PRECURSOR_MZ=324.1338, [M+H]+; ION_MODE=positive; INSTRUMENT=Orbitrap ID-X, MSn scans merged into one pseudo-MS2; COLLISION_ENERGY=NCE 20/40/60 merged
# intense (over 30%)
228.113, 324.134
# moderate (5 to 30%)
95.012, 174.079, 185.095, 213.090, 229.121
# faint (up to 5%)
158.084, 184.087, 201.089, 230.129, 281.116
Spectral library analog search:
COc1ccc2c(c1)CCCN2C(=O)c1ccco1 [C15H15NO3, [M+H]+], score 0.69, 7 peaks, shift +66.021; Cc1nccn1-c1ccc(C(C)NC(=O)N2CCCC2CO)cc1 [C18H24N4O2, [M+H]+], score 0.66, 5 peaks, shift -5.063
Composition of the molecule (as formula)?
C18H17N3O3
Top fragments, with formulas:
228.113 C13H14N3O+, 213.090 C12H11N3O+, 185.095 C11H11N3+, 174.079 C10H10N2O+, 95.012 C5H3O2+
Predicted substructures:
amide, methoxy, benzene ring, furan, imidazole
Structure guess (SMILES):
COc1cccc(-c2cn3c(n2)N(C(=O)c2ccco2)CCC3)c1
Any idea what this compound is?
8-(FURAN-2-CARBONYL)-2-(3-METHOXYPHENYL)-5H,6H,7H,8H-IMIDAZO[1,2-A]PYRIMIDINE
